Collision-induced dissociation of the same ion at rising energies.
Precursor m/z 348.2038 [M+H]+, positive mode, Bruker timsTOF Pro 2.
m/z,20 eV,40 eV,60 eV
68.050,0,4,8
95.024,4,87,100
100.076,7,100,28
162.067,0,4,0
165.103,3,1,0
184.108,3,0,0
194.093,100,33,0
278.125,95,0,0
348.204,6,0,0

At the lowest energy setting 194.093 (C9H12N3O2+) is the base peak; at the highest, 95.024 (C4H3N2O+) is.
1. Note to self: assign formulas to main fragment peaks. 278.125 C12H16N5O3+, 194.093 C9H12N3O2+, 100.076 C5H10NO+, 95.024 C4H3N2O+
2. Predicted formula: C17H25N5O3
3. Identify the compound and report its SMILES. CCC(CC)n1nccc1C(=O)N1CC(OC)CC1c1nc(C)no1
